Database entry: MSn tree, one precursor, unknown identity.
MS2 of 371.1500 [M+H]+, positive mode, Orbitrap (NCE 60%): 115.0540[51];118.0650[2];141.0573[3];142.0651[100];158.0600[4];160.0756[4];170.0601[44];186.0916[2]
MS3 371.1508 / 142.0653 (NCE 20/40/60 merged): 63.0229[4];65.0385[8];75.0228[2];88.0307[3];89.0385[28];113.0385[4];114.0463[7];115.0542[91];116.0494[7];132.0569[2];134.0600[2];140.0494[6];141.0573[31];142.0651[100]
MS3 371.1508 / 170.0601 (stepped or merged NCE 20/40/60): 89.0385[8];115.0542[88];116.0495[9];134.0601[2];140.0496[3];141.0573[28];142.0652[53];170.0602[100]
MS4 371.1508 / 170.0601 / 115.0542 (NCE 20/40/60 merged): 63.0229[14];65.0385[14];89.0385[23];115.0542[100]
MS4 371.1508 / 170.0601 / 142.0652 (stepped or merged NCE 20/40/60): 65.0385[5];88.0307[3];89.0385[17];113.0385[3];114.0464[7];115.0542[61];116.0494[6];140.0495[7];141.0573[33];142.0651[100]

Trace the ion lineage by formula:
C22H19N4O2+, minus C12H11N3O2 gives C10H8N+
C22H19N4O2+, minus C11H11N3O gives C11H8NO+, minus C2HNO gives C9H7+
C22H19N4O2+, minus C11H11N3O gives C11H8NO+, minus CO gives C10H8N+
1. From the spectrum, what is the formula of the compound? C22H18N4O2
2. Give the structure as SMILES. Cn1nc(-c2ccccc2NC(=O)c2ccc(-n3cccc3)cc2)ccc1=O
